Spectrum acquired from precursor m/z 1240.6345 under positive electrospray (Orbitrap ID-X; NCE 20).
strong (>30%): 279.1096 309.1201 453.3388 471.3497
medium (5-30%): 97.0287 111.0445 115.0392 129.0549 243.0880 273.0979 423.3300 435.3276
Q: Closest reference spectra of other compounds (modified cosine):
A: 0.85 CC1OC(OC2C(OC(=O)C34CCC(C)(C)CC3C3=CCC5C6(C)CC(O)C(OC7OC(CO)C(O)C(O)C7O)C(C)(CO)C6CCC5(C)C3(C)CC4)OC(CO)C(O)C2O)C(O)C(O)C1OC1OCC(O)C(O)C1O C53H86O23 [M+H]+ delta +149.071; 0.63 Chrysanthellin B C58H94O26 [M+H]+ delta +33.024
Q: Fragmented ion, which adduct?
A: [M+NH4]+
Q: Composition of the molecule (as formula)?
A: C58H94O27
Q: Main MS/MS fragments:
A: 309.1201 C12H21O9+; 273.0979 C12H17O7+; 243.0880 C11H15O6+; 129.0549 C6H9O3+; 115.0392 C5H7O3+; 97.0287 C5H5O2+
Q: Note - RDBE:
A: 12
Q: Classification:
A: Lipids and lipid-like molecules / Prenol lipids
Q: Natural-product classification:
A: Terpenoids / Triterpenoids / Oleanane triterpenoids
Q: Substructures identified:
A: ester; alcohol; glycoside
Q: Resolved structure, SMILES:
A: CC1(C)CCC2(C(=O)OC3OC(CO)C(O)C(O)C3OC3OC(C)C(OC4OCC(O)C(O)C4O)C(OC4OCC(O)(CO)C4O)C3O)CCC3(C)C(=CCC4C5(C)CC(O)C(OC6OC(CO)C(O)C(O)C6O)C(C)(CO)C5CCC43C)C2C1
Q: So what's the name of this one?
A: Polygalasaponin V
Q: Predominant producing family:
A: Polygalaceae
